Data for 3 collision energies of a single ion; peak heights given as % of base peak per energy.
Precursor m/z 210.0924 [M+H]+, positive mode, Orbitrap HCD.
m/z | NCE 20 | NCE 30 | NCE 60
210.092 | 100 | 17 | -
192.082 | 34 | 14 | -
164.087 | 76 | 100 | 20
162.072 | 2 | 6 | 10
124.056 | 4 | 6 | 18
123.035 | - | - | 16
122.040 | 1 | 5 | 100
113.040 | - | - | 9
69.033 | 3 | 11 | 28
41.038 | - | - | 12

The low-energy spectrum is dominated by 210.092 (C11H13FNO2+), the high-energy spectrum by 122.040 (C7H5FN+).
1. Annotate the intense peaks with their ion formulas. 192.082 C11H11FNO+; 164.087 C10H11FN+; 162.072 C10H9FN+; 124.056 C7H7FN+; 122.040 C7H5FN+; 69.033 C4H5O+; 41.038 C3H5+
2. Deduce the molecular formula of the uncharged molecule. C11H12FNO2
3. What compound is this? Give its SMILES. O=C(O)C1CCN(c2ccccc2F)C1
4. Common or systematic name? 1-(2-fluorophenyl)pyrrolidine-3-carboxylic acid
